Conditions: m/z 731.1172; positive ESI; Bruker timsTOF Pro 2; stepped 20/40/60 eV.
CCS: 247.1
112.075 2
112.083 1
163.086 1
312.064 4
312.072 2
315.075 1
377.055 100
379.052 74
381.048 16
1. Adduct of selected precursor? [2M+Na]+
2. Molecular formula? C15H16Cl2N4O2
3. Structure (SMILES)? CN(CCN1CCCC1=O)c1nc(-c2cc(Cl)cc(Cl)c2)no1
